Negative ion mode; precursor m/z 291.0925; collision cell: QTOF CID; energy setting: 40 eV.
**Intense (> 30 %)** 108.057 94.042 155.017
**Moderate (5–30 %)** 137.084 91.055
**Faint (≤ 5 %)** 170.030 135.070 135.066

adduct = [M-H]-
formula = C13H16N4O2S
groups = sulfonamide; benzene ring; pyrrolidine
smiles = Cc1ccc(S(=O)(=O)N2CCC(c3nnc[nH]3)C2)cc1
